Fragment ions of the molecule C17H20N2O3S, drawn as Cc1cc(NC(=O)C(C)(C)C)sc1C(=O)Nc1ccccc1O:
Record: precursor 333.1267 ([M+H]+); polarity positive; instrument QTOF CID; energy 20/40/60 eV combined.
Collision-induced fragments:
strong (>30%): 333.1279 [C17H21N2O3S+] 224.0749 [C11H14NO2S+]
medium (5-30%): 226.0719 140.0170 [C6H6NOS+] 85.0110
weak (<5%): 198.0955 [C10H16NOS+] 114.0377 [C5H8NS+]
CCS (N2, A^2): 185.7
